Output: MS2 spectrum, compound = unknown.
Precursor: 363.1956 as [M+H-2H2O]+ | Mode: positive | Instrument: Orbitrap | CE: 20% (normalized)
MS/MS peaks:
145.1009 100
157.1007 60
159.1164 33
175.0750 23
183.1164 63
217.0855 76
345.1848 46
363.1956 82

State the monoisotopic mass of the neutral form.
398.2093
Determine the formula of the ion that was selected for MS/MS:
C24H27O3+
What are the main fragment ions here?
345.1848 C24H25O2+; 217.0855 C13H13O3+; 183.1164 C14H15+; 175.0750 C11H11O2+; 159.1164 C12H15+; 157.1007 C12H13+; 145.1009 C11H13+
m/z 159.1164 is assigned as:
C12H15+
Can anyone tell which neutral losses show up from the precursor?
H2O (water) to 345.1848
Formula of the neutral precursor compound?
C24H30O5
How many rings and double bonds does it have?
10
Chemical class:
Lipids and lipid-like molecules > Fatty Acyls > Fatty alcohols
Which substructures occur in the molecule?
carboxylic acid, alcohol, benzene ring, alkyne
Predicted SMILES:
CC#CCC(C)C(O)C=CC1C(O)CC2Oc3c(CCCC(=O)O)cccc3C21
Substance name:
beraprost
